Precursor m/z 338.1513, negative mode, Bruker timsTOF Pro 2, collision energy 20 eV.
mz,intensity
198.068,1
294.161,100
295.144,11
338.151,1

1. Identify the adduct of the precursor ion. [M-H]-
2. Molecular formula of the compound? C19H21N3O3
3. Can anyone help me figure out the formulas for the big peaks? 294.161 C18H20N3O-
4. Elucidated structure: O=C(CC1=CCCCC1)NCc1cccc(-n2ccc(C(=O)O)n2)c1
